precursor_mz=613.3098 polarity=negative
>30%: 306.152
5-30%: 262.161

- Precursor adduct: [2M-H]-
- Proposed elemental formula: C17H22FNO3
- Assign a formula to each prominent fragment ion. 262.161 C16H21FNO-
- RDB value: 7
- Proposed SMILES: O=C(O)C(c1ccc(F)cc1)N1CCC2(O)CCCCC2C1
- Which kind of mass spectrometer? Bruker timsTOF Pro 2
- Which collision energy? 20 eV
- CCS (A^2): 245.8
